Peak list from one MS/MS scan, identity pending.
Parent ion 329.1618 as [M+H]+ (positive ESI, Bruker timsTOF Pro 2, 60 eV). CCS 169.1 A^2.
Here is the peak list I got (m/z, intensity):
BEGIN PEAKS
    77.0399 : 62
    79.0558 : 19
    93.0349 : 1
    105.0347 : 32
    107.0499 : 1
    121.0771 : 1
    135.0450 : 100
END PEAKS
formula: C17H20N4O3
smiles: NC(=O)c1cnn2c1CCC(CNCc1cccc3c1OCO3)C2
